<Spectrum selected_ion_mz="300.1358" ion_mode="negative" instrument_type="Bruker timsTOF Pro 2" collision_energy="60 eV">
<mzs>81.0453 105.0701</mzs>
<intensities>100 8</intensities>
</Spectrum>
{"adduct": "[M-H]-", "neutral_mass": "301.1426", "formula": "C16H19N3O3", "fragments": "105.0701 C8H9-; 81.0453 C4H5N2-", "smiles": "c1(C(C)NC(=O)c2c(C(=O)O)cnn2C)cc(C)cc(C)c1", "name": "5-{[1-(3,5-dimethylphenyl)ethyl]carbamoyl}-1-methyl-1H-pyrazole-4-carboxylic acid"}
